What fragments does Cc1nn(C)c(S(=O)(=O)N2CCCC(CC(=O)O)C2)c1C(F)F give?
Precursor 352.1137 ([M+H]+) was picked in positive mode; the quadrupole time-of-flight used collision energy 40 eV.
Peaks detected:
68.0493 [316] C4H6N+
80.0495 [234] C5H6N+
81.0571 [217] C5H7N+
82.0649 [322] C5H8N+
83.0722 [163] C5H9N+
94.0652 [140] C6H8N+
96.0810 [181] C6H10N+
109.0765 [278] C6H9N2+
123.0562 [142]
125.0713 [548]
126.0917 [144] C7H12NO+
127.0670 [560] C6H8FN2+
138.0556 [136]
141.0788 [288] C7H11NO2+
147.0732 [392] C6H9F2N2+
173.0385 [657] C6H9N2O2S+
188.1181 [227]
191.0292 [1000]
209.0192 [340] C6H7F2N2O2S+
252.0817 [133]
Ion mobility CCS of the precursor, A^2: 167.5
